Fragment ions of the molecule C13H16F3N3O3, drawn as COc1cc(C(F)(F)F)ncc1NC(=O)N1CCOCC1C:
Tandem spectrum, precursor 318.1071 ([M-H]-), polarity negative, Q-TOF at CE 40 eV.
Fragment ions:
| m/z | rel. int. | ion |
|---|---|---|
| 175.025 | 5 | C7H4F3NO- |
| 176.020 | 100 | C6H3F3N2O- |
| 187.012 | 10 | C7H2F3N2O- |
| 188.032 | 11 |  |
| 189.029 | 20 | C7H4F3N2O- |
| 191.044 | 2 | C7H6F3N2O- |
| 202.049 | 12 |  |
| 203.008 | 71 | C7H2F3N2O2- |
| 217.021 | 2 |  |
| 229.060 | 12 | C10H8F3N2O- |
| 230.068 | 11 | C10H9F3N2O- |
| 272.065 | 3 | C11H9F3N3O2- |
CCS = 169.5
